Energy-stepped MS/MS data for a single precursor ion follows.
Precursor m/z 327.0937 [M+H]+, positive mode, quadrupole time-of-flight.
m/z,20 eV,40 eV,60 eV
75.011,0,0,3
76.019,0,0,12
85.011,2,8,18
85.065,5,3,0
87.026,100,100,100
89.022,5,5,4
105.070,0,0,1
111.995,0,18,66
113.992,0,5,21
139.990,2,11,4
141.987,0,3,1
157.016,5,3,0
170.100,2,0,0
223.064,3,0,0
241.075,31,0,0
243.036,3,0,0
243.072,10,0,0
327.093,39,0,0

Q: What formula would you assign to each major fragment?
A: 241.075 C11H14ClN2O2+; 139.990 C6H3ClNO+; 111.995 C5H3ClN+; 87.026 C4H7S+; 85.011 C4H5S+; 76.019 C5H2N+
Q: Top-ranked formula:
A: C15H19ClN2O2S
Q: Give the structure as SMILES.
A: O=C(c1ccc(Cl)cn1)N(CC1CCCO1)C1CCSC1
